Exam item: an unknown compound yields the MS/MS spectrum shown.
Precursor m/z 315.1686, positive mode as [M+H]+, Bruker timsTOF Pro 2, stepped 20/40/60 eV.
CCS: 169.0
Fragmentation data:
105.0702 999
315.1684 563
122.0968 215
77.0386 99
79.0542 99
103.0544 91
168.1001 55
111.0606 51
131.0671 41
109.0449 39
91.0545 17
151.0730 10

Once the [M+H]+ adduct is accounted for, M = 315.1686 - 1.0073 = 314.1613 Da.
Mass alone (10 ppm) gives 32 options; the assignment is C16H21F3N2O, error +2.3 ppm, RDBE 6.
Interpreting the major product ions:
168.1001 C7H13F3N+, loss of C9H9NO
122.0968 C8H12N+, loss of C8H10F3NO
111.0606 C7H8F+, loss of C9H14F2N2O
105.0702 C8H9+, loss of C8H13F3N2O
103.0544 C8H7+, loss of C8H15F3N2O
79.0542 C6H7+, loss of C10H15F3N2O
77.0386 C6H5+, loss of C10H17F3N2O; phenyl
Structural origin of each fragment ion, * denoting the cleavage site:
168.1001 *NC1CCCC(C(F)(F)F)C1
122.0968 *NCCc1ccccc1
105.0702 *CCc1ccccc1
103.0544 *CCc1ccccc1
Final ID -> O=C(NCCc1ccccc1)NC1CCCC(C(F)(F)F)C1 | C16H21F3N2O
Exact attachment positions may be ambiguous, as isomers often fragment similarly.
